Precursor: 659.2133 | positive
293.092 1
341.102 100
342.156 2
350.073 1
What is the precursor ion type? [2M+Na]+
Suggest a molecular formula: C15H15FN4O3
Instrument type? Bruker timsTOF Pro 2
CE: 40 eV
CCS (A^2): 244.7
